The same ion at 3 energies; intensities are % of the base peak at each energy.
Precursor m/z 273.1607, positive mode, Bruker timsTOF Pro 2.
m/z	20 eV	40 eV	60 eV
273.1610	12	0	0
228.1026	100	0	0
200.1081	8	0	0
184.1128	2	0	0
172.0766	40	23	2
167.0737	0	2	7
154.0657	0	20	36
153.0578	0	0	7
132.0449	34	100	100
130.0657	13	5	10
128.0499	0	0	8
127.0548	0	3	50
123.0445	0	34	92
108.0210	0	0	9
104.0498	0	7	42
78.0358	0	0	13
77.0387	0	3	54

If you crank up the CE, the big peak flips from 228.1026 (C14H14NO2+) to 132.0449 (C8H6NO+).
What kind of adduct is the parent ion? [M+H]+. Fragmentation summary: 228.1026 C14H14NO2+; 172.0766 C11H10NO+; 154.0657 C11H8N+; 132.0449 C8H6NO+; 130.0657 C9H8N+; 123.0445 C7H7O2+; 104.0498 C7H6N+; 78.0358 C5H4N+. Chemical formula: C16H20N2O2. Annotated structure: CCNCc1ccccc1NC(=O)c1ccc(CC)o1.
